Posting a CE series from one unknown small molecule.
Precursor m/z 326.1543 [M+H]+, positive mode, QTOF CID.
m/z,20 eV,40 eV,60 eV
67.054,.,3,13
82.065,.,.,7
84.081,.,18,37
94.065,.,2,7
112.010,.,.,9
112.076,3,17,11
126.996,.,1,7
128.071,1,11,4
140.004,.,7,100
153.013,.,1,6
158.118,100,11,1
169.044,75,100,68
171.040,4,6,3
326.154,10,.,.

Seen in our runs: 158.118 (C8H16NO2+) tops the low-energy scan, 140.004 (C5H4N2OS+) tops the high-energy scan.
Fragments	169.044 C7H9N2OS+; 158.118 C8H16NO2+; 140.004 C5H4N2OS+; 128.071 C6H10NO2+; 112.076 C6H10NO+; 84.081 C5H10N+; 67.054 C5H7+
Formula	C15H23N3O3S
Smiles	CCCc1csc(NC(=O)N2CCC(C(=O)OCC)CC2)n1
